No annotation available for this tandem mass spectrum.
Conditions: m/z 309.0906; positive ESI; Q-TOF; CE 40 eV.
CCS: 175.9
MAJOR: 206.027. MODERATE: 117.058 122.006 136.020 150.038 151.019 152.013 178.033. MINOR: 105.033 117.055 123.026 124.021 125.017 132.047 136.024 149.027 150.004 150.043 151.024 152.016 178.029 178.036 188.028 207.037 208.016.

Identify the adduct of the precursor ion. [M+H]+
Neutral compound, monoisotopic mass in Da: 308.0831
Formula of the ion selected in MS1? C14H17N2O4S+
What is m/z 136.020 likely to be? C10H2N+
From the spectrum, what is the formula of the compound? C14H16N2O4S
What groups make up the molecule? carboxylic acid, amide, lactam, thioether, benzene ring
Predicted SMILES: CC(C(=O)O)N(C)C(=O)c1ccc2c(c1)NC(=O)CCS2
